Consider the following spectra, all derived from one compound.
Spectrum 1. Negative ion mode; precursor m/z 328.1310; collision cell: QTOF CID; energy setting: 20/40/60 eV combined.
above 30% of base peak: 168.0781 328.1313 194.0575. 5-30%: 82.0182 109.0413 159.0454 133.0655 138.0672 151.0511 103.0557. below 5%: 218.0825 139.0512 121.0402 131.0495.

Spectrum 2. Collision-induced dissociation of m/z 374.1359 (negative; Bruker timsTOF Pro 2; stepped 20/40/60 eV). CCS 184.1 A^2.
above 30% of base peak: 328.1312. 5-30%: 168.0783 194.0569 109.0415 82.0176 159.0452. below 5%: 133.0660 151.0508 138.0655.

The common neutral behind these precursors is 329.1383 from 328.1310 as [M-H]-; 329.1377 from 374.1359 as [M+HCOO]-.
- Formula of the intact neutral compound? C17H19N3O4
- Annotate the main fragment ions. from the [M+HCOO]- precursor, 328.1312 C17H18N3O4-; 194.0569 C8H8N3O3-; 168.0783 C7H10N3O2-; 109.0415 C5H5N2O-; 82.0176 C3H2N2O-
- Candidate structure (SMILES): c1n[nH]cc1OC1COCC1NC(=O)Cc1ccc2c(c1)COC2
